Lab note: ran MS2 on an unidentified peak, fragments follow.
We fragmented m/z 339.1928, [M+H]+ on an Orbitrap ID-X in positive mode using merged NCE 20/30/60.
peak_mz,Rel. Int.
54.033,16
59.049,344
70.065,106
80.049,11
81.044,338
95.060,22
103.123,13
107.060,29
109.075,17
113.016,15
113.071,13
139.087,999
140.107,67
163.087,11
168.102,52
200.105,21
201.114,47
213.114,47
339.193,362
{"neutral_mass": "338.1855", "precursor_ion": "C18H23N6O+", "fragments": "139.087 C7H11N2O+; 81.044 C4H5N2+; 59.049 C3H7O+", "formula": "C18H22N6O", "rdbe": "11", "groups": "methoxy; pyridine; pyrazole; pyrimidine", "smiles": "COCCn1cc(CNc2nc(-c3cccnc3)nc(C)c2C)cn1"}
